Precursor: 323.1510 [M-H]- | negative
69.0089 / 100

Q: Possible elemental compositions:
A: C14H25FO7 (-0.5 ppm), C18H20N4O2 (-1.1 ppm), C12H26Cl2N6 (-4.1 ppm), C15H21FN4O3 (-4.6 ppm); 18 CHNOPSFCl formulas within 5 ppm
Q: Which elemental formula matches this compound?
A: C18H20N4O2
Q: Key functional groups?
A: amide; benzene ring; indole; piperidine
Q: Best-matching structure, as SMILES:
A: n1conc1C1CCCCN1C(=O)Cc1c[nH]c2c(C)cccc12
Q: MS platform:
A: Orbitrap ID-X
Q: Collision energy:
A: 20% (normalized)
